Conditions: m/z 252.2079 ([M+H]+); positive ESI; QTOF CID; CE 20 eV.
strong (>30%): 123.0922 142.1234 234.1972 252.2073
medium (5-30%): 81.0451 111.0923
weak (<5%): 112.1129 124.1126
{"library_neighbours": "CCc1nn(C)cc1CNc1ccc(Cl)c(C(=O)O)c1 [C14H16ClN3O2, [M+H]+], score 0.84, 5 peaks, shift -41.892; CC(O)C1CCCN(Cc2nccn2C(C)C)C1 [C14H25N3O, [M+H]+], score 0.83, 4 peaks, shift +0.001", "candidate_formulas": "C11H26FN3O2 (-1.1 ppm), C14H25N3O (+3.4 ppm), C7H22FN9 (+9.6 ppm)", "formula": "C14H25N3O", "fragments": "234.1972 C14H24N3+, 142.1234 C8H16NO+, 124.1126 C8H14N+, 123.0922 C7H11N2+, 112.1129 C7H14N+, 111.0923 C6H11N2+, 81.0451 C4H5N2+", "rdbe": "4", "groups": "alcohol; tertiary amine; pyrrolidine; imidazole", "smiles": "CC(C)n1ccnc1CN1CCCC1C(C)(C)O"}
